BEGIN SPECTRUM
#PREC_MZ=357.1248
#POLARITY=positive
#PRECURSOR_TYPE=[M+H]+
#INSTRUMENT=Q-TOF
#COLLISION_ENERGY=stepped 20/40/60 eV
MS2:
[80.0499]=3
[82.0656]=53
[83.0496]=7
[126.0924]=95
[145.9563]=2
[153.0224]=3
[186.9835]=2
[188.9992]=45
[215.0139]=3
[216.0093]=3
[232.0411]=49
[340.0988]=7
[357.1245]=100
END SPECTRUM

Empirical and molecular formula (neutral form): C16H22Cl2N4O
Elucidated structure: O=C(CC1CCNCC1)N1CCN(c2ncc(Cl)cc2Cl)CC1
